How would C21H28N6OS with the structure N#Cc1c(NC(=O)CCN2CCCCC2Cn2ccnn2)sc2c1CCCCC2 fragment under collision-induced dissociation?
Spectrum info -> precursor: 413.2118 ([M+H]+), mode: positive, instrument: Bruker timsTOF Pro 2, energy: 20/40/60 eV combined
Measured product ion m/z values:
Strong [30-100%]: [110.0970	179.1298	344.1802	413.2124]
Medium [5-30%]: [96.0813	122.0970	139.1235	151.1236	205.0800	217.0805	290.1330]
Weak [0-5%]: [81.0704	82.0661	123.1022	191.0642	219.0594	247.0906	330.1640]
